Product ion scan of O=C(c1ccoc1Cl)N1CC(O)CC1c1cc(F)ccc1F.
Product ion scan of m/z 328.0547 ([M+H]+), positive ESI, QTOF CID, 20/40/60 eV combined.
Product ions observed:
72.9846/60 [C3H2Cl+] 86.9637/100 100.9794/23 [C4H2ClO+] 128.9741/999 [C5H2ClO2+] 188.0113/49 [C7H7ClNO3+] 310.0446/33 [C15H11ClF2NO2+] 328.0549/265 [C15H13ClF2NO3+]
Ion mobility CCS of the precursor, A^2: 162.4
